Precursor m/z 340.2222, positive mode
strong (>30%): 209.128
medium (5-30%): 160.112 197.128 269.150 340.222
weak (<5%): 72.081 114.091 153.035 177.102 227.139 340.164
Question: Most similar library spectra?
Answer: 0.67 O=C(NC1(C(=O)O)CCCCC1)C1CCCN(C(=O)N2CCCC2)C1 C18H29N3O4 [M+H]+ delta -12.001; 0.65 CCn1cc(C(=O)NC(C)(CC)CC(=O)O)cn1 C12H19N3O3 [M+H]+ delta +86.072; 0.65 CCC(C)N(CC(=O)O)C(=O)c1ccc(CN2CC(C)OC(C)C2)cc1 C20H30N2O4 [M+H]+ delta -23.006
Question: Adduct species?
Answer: [M+H]+
Question: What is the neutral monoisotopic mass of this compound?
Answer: 339.2158
Question: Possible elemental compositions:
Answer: C12H30ClN7O2 (-0.1 ppm), C17H29N3O4 (-2.6 ppm), C16H32F2NO2P (+3.1 ppm), C17H35ClFNS (-4.0 ppm), C10H29N9O2S (-4.6 ppm); 11 CHNOPSFCl formulas within 5 ppm
Question: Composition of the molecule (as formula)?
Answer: C17H29N3O4
Question: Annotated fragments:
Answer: 269.150 C13H21N2O4+; 209.128 C11H17N2O2+; 197.128 C10H17N2O2+; 72.081 C4H10N+
Question: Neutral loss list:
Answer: C4H9N (pyrrolidine) to 269.150
Question: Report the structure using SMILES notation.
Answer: CC(C)N(CCC(=O)O)C(=O)C1CCCN(C(=O)N2CCCC2)C1
Question: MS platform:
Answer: Orbitrap ID-X
Question: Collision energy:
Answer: 20% (normalized)
